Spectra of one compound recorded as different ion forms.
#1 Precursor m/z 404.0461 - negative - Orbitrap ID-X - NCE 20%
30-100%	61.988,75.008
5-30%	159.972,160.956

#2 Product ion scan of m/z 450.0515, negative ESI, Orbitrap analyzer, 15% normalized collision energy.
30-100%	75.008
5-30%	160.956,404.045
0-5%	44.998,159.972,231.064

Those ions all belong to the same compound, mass 405.0534 from 404.0461 as [M-H]-, 405.0533 from 450.0515 as [M+HCOO]-.
FORMULA	C20H17Cl2NO4
FRAGMENTS	from the [M+HCOO]- precursor, 404.045 C20H16Cl2NO4-
NAME	2-(2,4-dichlorophenoxy)-N-{2-[4-(furan-2-yl)phenyl]-2-hydroxyethyl}acetamide
SMILES	O=C(COc1ccc(Cl)cc1Cl)NCC(O)c1ccc(-c2ccco2)cc1
